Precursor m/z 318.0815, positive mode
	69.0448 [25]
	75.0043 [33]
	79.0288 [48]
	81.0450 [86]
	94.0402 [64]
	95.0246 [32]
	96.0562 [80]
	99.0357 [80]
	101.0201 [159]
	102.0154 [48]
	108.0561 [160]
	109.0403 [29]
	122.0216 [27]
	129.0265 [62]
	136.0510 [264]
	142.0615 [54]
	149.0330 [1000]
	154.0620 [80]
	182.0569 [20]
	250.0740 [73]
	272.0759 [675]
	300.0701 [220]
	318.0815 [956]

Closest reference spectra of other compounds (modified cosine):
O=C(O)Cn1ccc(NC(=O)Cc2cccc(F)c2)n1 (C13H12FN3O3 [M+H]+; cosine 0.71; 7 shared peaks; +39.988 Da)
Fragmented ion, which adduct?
[M+H]+
What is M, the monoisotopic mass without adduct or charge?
317.0736
What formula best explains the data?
C11H10F3N5O3
Inferred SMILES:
O=C(O)Cn1cc(NC(=O)Cn2ccc(C(F)(F)F)n2)cn1
Which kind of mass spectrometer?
Bruker timsTOF Pro 2
CE:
stepped 20/40/60 eV
CCS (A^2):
171.8
